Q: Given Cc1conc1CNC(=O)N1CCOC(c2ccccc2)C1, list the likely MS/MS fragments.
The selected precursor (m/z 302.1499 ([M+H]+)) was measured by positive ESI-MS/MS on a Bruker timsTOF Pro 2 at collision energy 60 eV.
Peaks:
**above 30% of base peak** 77.0390, 91.0550, 103.0548, 118.0657, 119.0731, 128.0499, 128.0624, 130.0656
**5-30%** 70.0291, 79.0542, 96.0448, 101.0388, 104.0499, 105.0702, 115.0549, 120.0809, 127.0551, 143.0735, 144.0813
